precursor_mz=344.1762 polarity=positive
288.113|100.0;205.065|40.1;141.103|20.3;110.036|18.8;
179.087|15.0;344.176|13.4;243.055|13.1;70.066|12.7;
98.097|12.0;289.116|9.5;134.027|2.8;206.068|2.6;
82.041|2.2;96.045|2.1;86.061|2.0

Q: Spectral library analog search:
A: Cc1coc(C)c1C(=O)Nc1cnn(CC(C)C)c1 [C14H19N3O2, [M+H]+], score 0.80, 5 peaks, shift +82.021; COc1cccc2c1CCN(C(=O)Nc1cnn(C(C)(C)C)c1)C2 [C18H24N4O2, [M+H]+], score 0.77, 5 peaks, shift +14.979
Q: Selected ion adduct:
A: [M+H]+
Q: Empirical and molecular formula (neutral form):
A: C14H25N5O3S
Q: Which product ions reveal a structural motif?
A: 70.066 = pyrrolinium (proline/pyrrolidine immonium)
Q: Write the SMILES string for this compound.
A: CCNS(=O)(=O)C1CCN(C(=O)Nc2cnn(C(C)(C)C)c2)C1
Q: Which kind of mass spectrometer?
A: Bruker timsTOF Pro 2
Q: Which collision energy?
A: stepped 20/40/60 eV
Q: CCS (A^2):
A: 187.8
